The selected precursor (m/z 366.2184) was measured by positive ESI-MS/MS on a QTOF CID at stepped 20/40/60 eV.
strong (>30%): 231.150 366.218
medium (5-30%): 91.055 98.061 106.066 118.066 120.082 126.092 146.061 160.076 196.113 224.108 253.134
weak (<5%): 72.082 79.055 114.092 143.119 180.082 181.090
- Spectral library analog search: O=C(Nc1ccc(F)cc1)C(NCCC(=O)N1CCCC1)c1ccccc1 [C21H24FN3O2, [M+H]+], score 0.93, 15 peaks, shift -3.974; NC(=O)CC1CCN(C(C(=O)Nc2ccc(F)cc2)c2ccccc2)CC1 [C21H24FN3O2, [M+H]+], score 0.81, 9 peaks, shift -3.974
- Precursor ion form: [M+H]+
- Monoisotopic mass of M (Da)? 365.2103
- Formula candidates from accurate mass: C16H33Cl2N5 (-0.5 ppm), C22H27N3O2 (+2.2 ppm), C27H27N (-8.8 ppm); 34 CHNOPSFCl formulas within 10 ppm
- So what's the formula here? C22H27N3O2
- Indicative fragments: 91.055 = benzyl/tropylium
- Structure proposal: Cc1ccc(NC(=O)C(NCCC(=O)N2CCCC2)c2ccccc2)cc1
